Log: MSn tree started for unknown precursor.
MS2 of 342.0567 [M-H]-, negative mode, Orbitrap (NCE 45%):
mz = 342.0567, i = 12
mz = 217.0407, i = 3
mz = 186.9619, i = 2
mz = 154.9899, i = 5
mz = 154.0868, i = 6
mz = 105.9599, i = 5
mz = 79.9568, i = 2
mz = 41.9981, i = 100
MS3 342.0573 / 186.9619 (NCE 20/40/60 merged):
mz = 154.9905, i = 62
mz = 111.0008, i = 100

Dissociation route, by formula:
C15H17ClNO4S-, minus C8H13NO2 gives C7H4ClO2S-
Question: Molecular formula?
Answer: C15H18ClNO4S
Question: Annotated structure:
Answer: CC1(C(=O)NS(=O)(=O)Cc2cccc(Cl)c2)CC2CCC1O2
